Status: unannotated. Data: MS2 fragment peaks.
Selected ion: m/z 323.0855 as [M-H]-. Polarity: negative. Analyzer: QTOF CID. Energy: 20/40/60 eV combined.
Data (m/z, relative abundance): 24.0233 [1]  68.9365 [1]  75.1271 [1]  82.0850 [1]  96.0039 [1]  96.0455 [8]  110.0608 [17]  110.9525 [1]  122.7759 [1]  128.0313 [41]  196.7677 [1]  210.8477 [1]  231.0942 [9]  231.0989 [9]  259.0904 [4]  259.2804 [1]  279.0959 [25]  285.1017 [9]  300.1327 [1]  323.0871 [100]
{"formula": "C15H14F2N2O4", "smiles": "O=C(O)C1CC1C(=O)NC1CCN(c2c(F)cccc2F)C1=O"}
